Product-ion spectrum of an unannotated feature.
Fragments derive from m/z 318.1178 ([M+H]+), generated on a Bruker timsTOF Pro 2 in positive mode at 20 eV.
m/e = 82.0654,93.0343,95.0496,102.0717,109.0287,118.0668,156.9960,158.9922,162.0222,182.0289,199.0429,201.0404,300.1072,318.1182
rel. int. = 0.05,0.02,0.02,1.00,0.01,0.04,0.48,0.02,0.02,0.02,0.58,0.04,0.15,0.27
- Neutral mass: 317.1097
- m/z 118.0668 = C5H9FNO+
- Which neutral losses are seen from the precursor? H2O (water) to 300.1072
- Top-ranked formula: C14H20FNO4S
- Which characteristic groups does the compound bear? alcohol, sulfonamide, benzene ring, pyrrolidine
- Proposed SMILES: CC(C)Oc1ccc(S(=O)(=O)N2CC(F)CC2CO)cc1
